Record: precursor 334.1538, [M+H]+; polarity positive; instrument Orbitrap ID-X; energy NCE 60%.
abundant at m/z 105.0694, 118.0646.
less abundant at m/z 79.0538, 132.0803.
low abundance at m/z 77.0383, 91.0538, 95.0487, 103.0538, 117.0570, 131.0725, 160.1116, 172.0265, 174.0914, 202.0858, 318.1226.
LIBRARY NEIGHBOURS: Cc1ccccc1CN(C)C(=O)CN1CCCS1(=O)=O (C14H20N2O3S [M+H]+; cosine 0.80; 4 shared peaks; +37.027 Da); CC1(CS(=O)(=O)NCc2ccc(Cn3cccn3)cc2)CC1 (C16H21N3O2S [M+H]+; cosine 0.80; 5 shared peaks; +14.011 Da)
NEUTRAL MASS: 333.1477
CANDIDATE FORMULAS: C12H23N5O4S (-1.7 ppm), C13H24FN5S2 (+2.4 ppm), C20H19N3O2 (-3.6 ppm), C11H21FN7O2P (-3.9 ppm), C8H16F5N9 (+4.9 ppm); 23 CHNOPSFCl formulas within 5 ppm
FORMULA: C20H19N3O2
PRECURSOR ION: C20H20N3O2+
DIAGNOSTIC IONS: 91.0538 = benzyl/tropylium
GROUPS: methoxy, tertiary amine, nitrile, benzene ring
SMILES: COc1c(C#N)cc(C#N)cc1OCCCN1Cc2ccccc2C1
